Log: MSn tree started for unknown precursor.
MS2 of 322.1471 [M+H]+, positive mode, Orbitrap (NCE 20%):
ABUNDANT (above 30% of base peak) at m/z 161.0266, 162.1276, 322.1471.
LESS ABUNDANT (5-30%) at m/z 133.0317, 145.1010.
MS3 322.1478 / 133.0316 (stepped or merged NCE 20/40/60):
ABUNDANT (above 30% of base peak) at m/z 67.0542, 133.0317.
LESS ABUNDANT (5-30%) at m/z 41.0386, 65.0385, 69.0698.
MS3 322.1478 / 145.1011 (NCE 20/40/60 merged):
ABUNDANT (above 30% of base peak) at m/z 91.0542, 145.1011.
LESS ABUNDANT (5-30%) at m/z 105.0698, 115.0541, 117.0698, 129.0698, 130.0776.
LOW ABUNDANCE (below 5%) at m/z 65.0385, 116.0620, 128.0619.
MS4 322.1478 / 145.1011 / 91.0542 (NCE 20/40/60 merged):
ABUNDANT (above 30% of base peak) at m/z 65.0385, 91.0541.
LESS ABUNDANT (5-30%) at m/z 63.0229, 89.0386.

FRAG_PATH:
C17H24NO3S+, minus C12H15NO gives C5H9O2S+
C17H24NO3S+, minus C6H11NO3S gives C11H13+, minus C4H6 gives C7H7+
Formula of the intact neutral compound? C17H23NO3S
Which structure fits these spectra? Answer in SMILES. C1CN(C(=O)C2CCS(=O)(=O)CC2)C(C)(C)c2ccccc21
